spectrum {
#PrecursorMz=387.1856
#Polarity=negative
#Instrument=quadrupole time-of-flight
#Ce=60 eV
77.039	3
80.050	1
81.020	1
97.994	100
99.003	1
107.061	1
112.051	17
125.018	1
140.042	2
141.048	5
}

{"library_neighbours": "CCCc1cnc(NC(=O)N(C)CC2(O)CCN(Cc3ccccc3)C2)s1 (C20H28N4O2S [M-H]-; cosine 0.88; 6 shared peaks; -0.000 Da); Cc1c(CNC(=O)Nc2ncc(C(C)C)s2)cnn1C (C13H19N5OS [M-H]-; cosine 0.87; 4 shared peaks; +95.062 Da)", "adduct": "[M-H]-", "neutral_mass": "388.1933", "formula": "C20H28N4O2S", "fragments": "141.048 C6H9N2S-; 97.994 C3H2N2S-", "smiles": "CC(C)c1cnc(NC(=O)N(C)CC2(O)CCN(Cc3ccccc3)C2)s1"}
